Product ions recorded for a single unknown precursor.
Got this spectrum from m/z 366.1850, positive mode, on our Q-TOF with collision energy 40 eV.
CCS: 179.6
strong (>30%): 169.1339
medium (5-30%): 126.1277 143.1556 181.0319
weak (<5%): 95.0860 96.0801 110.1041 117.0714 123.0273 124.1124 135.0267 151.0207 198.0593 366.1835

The [M+H]+ assignment implies a neutral mass of 366.1850 - 1.0073 = 365.1777 Da.
Mass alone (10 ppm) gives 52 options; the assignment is C18H27N3O3S, error +1.1 ppm, RDBE 7.
Annotated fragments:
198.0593 C9H12NO2S+, loss of C9H16N2O
181.0319 C9H9O2S+, loss of C9H19N3O
169.1339 C9H17N2O+, loss of C9H11NO2S
143.1556 C8H19N2+, loss of C10H9NO3S
126.1277 C8H16N+, loss of C10H12N2O3S
124.1124 C8H14N+, loss of C10H14N2O3S
Which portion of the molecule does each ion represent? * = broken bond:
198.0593 *NCC1CS(=O)(=O)c2ccccc21
181.0319 *CC1CS(=O)(=O)c2ccccc21
169.1339 *C(=O)NCC1CCCCN(C)C1
143.1556 *NCC1CCCCN(C)C1
All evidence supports C18H27N3O3S with the connectivity CN1CCCCC(CNC(=O)NCC2CS(=O)(=O)c3ccccc32)C1.
